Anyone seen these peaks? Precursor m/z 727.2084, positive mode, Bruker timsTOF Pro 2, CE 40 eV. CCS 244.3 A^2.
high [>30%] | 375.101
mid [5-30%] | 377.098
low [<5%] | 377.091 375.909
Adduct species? [2M+Na]+. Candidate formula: C16H18ClFN4O2.
